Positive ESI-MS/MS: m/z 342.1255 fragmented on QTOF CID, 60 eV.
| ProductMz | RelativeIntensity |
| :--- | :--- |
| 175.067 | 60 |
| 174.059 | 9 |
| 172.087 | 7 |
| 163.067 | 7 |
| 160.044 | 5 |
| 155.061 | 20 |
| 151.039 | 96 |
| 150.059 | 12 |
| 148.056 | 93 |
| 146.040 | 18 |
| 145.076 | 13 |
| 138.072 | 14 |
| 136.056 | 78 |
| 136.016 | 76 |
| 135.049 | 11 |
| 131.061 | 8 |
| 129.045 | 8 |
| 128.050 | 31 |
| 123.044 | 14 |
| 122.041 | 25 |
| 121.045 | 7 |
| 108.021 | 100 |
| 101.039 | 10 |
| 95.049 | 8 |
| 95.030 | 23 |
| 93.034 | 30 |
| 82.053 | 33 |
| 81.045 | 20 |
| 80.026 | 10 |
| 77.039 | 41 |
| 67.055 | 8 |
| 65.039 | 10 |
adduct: [M+H]+
neutral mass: 341.1176
formula: C18H16FN3O3
smiles: O=C(Nc1cnn(-c2ccccc2F)c1C)c1cccc(OC)c1O
